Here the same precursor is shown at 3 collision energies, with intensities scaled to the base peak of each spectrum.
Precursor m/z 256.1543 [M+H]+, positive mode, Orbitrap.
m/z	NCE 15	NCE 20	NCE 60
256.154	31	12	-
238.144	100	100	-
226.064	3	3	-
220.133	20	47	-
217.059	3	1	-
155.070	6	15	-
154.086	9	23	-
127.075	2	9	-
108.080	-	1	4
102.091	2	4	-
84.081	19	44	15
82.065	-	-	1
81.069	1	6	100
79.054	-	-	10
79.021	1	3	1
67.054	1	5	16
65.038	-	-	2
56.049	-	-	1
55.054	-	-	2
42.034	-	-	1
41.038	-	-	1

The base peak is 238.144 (C13H20NO3+) when the collision energy is low and 81.069 (C6H9+) when it is high.
Determine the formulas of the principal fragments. 238.144 C13H20NO3+, 220.133 C13H18NO2+, 155.070 C8H11O3+, 154.086 C8H12NO2+, 84.081 C5H10N+, 81.069 C6H9+, 79.054 C6H7+, 67.054 C5H7+. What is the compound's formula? C13H21NO4. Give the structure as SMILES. O=C(O)C1CCCC(C(=O)NCC2(CO)CC2)C1.
